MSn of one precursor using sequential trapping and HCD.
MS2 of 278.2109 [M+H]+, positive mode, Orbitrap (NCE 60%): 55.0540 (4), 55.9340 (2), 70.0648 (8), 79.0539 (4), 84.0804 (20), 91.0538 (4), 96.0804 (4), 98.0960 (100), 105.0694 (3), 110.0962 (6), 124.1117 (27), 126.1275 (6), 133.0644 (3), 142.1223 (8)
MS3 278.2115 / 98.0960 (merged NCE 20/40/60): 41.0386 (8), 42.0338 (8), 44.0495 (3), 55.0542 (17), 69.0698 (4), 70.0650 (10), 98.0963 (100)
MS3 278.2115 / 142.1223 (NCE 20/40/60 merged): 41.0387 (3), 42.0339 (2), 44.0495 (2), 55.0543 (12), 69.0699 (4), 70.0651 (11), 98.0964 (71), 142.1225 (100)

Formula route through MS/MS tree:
C17H28NO2+, minus C11H16O2 gives C6H12N+
C17H28NO2+, minus C9H12O gives C8H16NO+
{"formula": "C17H27NO2", "smiles": "CCCc1ccc(OCC(O)CN2CCCCC2)cc1"}
